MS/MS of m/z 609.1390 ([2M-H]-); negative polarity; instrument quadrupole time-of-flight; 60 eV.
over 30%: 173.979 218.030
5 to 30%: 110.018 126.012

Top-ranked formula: C12H16FNO5S. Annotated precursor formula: C24H31F2N2O10S2-. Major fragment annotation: 218.030 C8H9FNO3S-, 173.979 C6H3FO3S-, 110.018 C6H3FO-. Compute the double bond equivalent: 5. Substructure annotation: carboxylic acid; sulfonamide; benzene ring; aryl fluoride. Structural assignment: CN(C)S(=O)(=O)c1ccc(OCCCC(=O)O)c(F)c1.
